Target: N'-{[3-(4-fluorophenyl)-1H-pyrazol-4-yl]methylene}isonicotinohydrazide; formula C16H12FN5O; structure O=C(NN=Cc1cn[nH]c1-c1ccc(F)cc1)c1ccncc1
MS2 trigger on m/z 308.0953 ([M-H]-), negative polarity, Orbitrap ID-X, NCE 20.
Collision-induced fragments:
strong (>30%): 308.095 [C16H11FN5O-]
medium (5-30%): 41.998 [CNO-] 146.035 [C7H4N3O-] 186.047 [C10H5FN3-] 187.062
